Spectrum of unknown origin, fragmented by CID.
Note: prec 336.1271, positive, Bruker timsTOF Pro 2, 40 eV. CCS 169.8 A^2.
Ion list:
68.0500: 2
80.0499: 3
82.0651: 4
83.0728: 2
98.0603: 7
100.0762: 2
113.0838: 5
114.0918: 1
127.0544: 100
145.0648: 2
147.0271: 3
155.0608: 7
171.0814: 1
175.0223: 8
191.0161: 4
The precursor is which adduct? [M+H]+
Formula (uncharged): C17H21NO4S
Q: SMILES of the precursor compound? COCC1CC(OC)CN1S(=O)(=O)c1ccc2ccccc2c1
